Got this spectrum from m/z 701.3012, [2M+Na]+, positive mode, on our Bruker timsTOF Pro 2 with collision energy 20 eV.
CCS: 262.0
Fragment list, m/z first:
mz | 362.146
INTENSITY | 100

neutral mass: 339.1558
formula: C17H20F3N3O
